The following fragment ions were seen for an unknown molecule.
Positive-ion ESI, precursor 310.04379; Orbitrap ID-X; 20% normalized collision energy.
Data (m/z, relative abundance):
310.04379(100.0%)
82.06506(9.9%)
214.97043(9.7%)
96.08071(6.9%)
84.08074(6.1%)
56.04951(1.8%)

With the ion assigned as [M+H]+, the free molecule has mass 310.04379 - 1.0073 = 309.0365.
Allowing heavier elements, C14H16BrNO2 fits at +0.2 ppm (RDBE 7).
Subformula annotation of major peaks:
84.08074 C5H10N+, loss of C9H7BrO2; tetrahydropyridinium (piperidine type)
82.06506 C5H8N+, loss of C9H9BrO2
Fragment-to-structure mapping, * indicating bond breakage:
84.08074 *C1CCNCC1
82.06506 *C1CCNCC1
Which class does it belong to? Organoheterocyclic compounds / Benzofurans
Here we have Brofaromine, C14H16BrNO2, whose SMILES is COc1cc(Br)c2oc(C3CCNCC3)cc2c1.
